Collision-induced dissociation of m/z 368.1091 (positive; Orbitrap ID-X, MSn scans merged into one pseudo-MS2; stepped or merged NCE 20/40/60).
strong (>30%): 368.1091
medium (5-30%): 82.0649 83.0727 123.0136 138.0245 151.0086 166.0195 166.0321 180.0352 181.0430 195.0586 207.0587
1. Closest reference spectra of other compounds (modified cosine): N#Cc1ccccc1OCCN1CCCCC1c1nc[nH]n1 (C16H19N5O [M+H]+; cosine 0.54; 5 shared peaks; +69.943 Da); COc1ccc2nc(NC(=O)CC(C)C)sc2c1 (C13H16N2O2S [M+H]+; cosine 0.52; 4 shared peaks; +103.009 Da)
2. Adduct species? [M+H]+
3. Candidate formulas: C13H17ClF3N5O2 (-1.3 ppm), C16H21N3O3S2 (-1.7 ppm), C8H23ClFN7O2S2 (-2.4 ppm), C14H22ClNO8 (-4.3 ppm), C19H15ClFN5 (+5.0 ppm); 58 CHNOPSFCl formulas within 5 ppm
4. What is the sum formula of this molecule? C16H21N3O3S2
5. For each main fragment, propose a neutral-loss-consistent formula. 207.0587 C10H11N2OS+, 181.0430 C8H9N2OS+, 166.0321 C8H8NOS+, 166.0195 C7H6N2OS+, 83.0727 C5H9N+
6. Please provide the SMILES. COc1ccc2sc(N3CCCN(S(=O)(=O)C4CC4)CC3)nc2c1
7. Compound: 2-[4-(cyclopropanesulfonyl)-1,4-diazepan-1-yl]-5-methoxy-1,3-benzothiazole
